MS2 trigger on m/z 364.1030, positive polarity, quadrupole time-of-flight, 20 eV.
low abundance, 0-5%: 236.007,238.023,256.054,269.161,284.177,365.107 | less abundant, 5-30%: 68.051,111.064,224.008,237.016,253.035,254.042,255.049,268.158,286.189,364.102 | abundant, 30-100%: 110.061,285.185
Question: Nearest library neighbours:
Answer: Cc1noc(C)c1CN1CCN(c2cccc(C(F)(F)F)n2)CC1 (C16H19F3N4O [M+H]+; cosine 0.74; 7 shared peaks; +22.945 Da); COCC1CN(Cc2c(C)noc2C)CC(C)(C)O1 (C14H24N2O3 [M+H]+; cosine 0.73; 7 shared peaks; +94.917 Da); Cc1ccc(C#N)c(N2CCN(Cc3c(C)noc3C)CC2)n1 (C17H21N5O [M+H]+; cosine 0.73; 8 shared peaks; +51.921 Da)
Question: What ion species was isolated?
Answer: [M+H]+
Question: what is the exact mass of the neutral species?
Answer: 363.0946
Question: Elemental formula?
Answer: C17H22BrN3O
Question: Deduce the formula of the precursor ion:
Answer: C17H23BrN3O+
Question: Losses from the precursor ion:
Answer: Br (a bromine radical) to 285.185
Question: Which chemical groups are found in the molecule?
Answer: secondary amine, aniline nitrogen, benzene ring, pyrrolidine, aryl bromide
Question: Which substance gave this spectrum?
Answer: {[1-(4-bromophenyl)pyrrolidin-3-yl]methyl}[(3,5-dimethyl-1,2-oxazol-4-yl)methyl]amine
Question: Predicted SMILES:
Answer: Cc1noc(C)c1CNCC1CCN(c2ccc(Br)cc2)C1
